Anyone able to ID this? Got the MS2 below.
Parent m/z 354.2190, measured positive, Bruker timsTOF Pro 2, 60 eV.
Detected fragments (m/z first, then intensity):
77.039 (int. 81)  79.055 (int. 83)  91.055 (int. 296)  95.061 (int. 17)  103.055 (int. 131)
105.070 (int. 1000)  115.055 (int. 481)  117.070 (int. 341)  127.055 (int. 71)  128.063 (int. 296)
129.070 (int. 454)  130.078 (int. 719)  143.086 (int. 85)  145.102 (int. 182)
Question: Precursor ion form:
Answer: [M+H]+
Question: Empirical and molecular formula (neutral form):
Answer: C21H27N3O2
Question: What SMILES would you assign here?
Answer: Cc1ccccc1C1CC(NCC2CCOC2c2nc(C3CC3)no2)C1
Question: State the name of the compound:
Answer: N-{[(2S,3S)-2-(3-cyclopropyl-1,2,4-oxadiazol-5-yl)oxolan-3-yl]methyl}-3-(2-methylphenyl)cyclobutan-1-amine
